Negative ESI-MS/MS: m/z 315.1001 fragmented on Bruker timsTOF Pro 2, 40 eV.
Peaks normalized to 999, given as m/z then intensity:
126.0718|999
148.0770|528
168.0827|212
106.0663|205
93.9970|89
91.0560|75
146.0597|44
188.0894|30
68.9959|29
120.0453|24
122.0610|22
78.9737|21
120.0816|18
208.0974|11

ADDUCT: [M-H]-
FORMULA: C11H19F3N2O3S
FRAGMENTS: 168.0827 C9H11FNO-, 148.0770 C9H10NO-, 126.0718 C7H9FN-
NAME: N-{3-[2-methyl-3-(trifluoromethyl)piperidin-1-yl]-3-oxopropyl}methanesulfonamide
SMILES: CC1C(C(F)(F)F)CCCN1C(=O)CCNS(C)(=O)=O
